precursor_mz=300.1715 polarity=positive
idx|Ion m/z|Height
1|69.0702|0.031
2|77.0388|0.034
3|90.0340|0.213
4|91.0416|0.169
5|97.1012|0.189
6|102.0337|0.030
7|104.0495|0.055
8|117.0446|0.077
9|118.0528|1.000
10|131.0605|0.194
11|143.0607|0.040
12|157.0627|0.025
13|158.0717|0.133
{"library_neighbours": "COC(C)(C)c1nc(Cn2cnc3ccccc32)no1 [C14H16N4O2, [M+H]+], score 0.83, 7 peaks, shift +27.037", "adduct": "[M+H]+", "formula": "C17H21N3O2", "diagnostic_ions": "77.0388 = phenyl", "groups": "amide; benzene ring", "smiles": "CC(=O)Nc1ccccc1-c1noc(C2(CC)CCCC2)n1", "instrument": "Bruker timsTOF Pro 2", "collision_energy": "60 eV", "ccs": "174.4"}
